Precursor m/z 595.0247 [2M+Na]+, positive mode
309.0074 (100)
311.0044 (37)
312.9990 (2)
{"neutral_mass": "286.0179", "formula": "C11H11ClN2O3S", "instrument": "Bruker timsTOF Pro 2", "collision_energy": "20 eV", "ccs": "224.5"}
